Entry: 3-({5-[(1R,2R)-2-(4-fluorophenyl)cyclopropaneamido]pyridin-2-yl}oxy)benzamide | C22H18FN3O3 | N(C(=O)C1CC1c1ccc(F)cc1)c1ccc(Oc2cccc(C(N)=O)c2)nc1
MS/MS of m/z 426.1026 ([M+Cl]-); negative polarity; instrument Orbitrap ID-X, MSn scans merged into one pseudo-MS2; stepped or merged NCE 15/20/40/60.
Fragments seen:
m/z 41.9982, intensità 0.13 CNO-; m/z 108.0330, intensità 0.04; m/z 133.0456, intensità 0.09 C9H6F-; m/z 135.0201, intensità 0.03 C6H3N2O2-; m/z 135.0613, intensità 0.33 C9H8F-
m/z 161.0408, intensità 0.10 C10H6FO-; m/z 228.0777, intensità 0.04 C12H10N3O2-; m/z 390.1261, intensità 1.00 C22H17FN3O3-
